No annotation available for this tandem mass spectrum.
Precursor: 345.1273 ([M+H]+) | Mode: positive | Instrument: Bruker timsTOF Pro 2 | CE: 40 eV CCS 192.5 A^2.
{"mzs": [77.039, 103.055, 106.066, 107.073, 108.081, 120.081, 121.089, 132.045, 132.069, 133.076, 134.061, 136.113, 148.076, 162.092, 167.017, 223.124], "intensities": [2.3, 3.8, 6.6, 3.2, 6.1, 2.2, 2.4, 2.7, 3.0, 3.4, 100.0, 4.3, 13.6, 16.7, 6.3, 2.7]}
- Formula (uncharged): C18H20N2O3S
- Best-matching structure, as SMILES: CCN(C)c1ccc(C(=O)NC2CS(=O)(=O)c3ccccc32)cc1
